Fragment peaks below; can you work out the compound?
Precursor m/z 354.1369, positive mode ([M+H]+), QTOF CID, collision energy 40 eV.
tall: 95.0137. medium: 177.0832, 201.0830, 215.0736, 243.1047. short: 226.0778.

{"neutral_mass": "353.1288", "precursor_ion": "C18H17FN5O2+", "fragments": "243.1047 C13H12FN4+, 215.0736 C11H8FN4+, 201.0830 C12H10FN2+, 95.0137 C5H3O2+", "formula": "C18H16FN5O2", "rdbe": "13", "groups": "amide, aniline nitrogen, nitrile, benzene ring, furan, pyrazole, aryl fluoride", "smiles": "N#Cc1c(CCCNC(=O)c2ccoc2)nn(-c2ccc(F)cc2)c1N", "name": "N-{3-[5-amino-4-cyano-1-(4-fluorophenyl)-1H-pyrazol-3-yl]propyl}furan-3-carboxamide"}
